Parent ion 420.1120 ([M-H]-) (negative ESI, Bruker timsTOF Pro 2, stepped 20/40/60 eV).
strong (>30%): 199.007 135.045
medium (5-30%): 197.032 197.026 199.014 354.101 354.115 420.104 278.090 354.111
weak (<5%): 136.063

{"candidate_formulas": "C20H23NO7S (-0.6 ppm), C11H25FN5O7PS (-0.8 ppm), C18H21Cl2N7O (+1.9 ppm), C13H17F2N7O7 (+8.4 ppm), C14H16ClF4N9 (+9.4 ppm); 196 CHNOPSFCl formulas within 10 ppm", "formula": "C20H23NO7S", "smiles": "COc1ccc(OC)cc1CNC(=O)CCS(=O)(=O)c1ccc2c(c1)OCCO2"}
